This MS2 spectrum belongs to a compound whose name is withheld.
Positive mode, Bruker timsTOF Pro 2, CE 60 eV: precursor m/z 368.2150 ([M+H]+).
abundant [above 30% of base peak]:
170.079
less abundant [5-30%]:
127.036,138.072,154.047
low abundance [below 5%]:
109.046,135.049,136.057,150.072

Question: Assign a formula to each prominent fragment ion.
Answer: 170.079 C9H10F2N+, 154.047 C8H6F2N+, 127.036 C7H5F2+
Question: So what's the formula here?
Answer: C19H27F2N3O2
Question: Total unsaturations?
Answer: 7
Question: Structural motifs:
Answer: amide; tertiary amine; benzene ring; morpholine; pyrrolidine; aryl fluoride
Question: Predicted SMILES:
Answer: CC1CN(C(=O)C(c2c(F)cccc2F)N(C)C)CC1N1CCOCC1
Question: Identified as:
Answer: 2-(2,6-difluorophenyl)-2-(dimethylamino)-1-[3-methyl-4-(morpholin-4-yl)pyrrolidin-1-yl]ethan-1-one
